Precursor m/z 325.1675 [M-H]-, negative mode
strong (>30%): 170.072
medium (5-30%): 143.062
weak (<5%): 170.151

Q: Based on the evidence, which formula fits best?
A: C18H22N4O2
Q: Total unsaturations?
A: 10
Q: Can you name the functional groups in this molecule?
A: urea; benzene ring; pyrimidine
Q: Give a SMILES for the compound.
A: CC(NC(=O)Nc1cnc(-c2ccccc2)nc1)C1CCOCC1
Q: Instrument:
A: Bruker timsTOF Pro 2
Q: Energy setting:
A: 40 eV
Q: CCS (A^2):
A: 189.2
